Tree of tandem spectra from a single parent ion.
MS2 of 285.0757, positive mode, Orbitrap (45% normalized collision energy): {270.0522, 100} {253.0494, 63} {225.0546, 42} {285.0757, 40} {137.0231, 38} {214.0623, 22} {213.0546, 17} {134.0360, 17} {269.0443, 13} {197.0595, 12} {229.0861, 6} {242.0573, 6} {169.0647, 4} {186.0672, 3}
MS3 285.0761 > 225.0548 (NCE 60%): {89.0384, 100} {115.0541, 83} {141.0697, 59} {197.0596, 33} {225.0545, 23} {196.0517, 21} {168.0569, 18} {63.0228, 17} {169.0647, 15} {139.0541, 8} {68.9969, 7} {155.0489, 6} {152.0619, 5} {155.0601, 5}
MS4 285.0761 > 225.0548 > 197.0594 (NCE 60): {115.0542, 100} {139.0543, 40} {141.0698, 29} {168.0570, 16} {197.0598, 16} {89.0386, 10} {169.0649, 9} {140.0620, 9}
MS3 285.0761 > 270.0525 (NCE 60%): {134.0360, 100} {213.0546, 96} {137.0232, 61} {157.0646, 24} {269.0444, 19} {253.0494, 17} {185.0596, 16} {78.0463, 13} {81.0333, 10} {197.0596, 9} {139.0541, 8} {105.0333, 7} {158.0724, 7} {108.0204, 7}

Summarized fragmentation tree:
C16H13O5+ -(C2H4O2)-> C14H9O3+ -(CO)-> C13H9O2+
C16H13O5+ -(CH3)-> C15H10O5+
Question: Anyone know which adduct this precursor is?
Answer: [M+H]+
Question: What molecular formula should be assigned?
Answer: C16H12O5
Question: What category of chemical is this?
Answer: Isoflavonoids
Question: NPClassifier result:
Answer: Shikimates and Phenylpropanoids > Isoflavonoids > Isoflavones
Question: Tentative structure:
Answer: COc1cc(-c2coc3cc(O)ccc3c2=O)ccc1O
Question: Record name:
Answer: 3'-Methoxydaidzein
